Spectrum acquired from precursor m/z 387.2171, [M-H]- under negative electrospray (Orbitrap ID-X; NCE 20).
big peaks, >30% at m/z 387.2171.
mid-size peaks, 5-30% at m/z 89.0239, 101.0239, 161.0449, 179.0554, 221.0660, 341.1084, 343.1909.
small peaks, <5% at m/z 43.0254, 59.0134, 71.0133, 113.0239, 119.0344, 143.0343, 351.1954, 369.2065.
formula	C23H32O5
